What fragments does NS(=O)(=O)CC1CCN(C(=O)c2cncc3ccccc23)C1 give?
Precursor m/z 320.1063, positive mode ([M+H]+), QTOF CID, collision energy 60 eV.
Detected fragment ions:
(199.087 4%); (156.081 6%); (143.073 29%); (129.058 100%); (128.050 38%); (115.055 3%); (102.047 7%); (101.039 4%); (77.039 2%)
